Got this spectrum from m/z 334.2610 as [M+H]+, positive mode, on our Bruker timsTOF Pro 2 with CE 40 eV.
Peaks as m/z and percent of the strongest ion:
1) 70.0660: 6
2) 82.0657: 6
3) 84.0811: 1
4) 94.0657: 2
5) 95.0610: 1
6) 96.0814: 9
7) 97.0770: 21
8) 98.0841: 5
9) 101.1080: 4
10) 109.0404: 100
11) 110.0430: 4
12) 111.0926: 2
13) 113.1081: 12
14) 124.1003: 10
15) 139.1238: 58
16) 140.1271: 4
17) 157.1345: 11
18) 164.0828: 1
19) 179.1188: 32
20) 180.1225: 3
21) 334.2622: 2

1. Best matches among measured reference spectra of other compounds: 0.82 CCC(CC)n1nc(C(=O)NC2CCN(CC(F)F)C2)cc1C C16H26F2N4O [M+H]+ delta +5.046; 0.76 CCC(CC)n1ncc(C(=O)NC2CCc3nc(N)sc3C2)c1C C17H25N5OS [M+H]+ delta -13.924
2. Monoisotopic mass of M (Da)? 333.2529
3. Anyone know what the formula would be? C18H31N5O
4. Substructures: amide; tertiary amine; piperazine; pyrazole
5. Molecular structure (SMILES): CCC(CC)n1ncc(C(=O)N2CC(N3CCN(C)CC3)C2)c1C
6. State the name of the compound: 1-methyl-4-{1-[5-methyl-1-(pentan-3-yl)-1H-pyrazole-4-carbonyl]azetidin-3-yl}piperazine
